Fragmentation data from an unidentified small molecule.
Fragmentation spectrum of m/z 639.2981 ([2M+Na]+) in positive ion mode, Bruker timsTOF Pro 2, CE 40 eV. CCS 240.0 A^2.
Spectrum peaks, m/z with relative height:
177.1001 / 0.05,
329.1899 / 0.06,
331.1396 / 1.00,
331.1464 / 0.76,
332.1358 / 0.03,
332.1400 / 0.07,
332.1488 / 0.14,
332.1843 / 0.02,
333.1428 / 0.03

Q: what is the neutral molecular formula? C16H21FN2O3
Q: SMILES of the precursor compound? COC(=O)C(c1ccc(F)cc1)N1CCCN(C(C)=O)CC1
